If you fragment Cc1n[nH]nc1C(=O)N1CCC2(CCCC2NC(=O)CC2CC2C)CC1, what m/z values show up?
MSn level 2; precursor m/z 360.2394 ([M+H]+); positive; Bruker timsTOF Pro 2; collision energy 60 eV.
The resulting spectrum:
moz = 79.0541 | h = 999 | label = C6H7+
moz = 84.0444 | h = 786 | label = C4H6NO+
moz = 91.0542 | h = 729 | label = C7H7+
moz = 93.0698 | h = 499 | label = C7H9+
moz = 107.0858 | h = 401 | label = C8H11+
moz = 108.0810 | h = 362 | label = C7H10N+
moz = 110.0352 | h = 872 | label = C4H4N3O+
moz = 136.1125 | h = 870 | label = C9H14N+
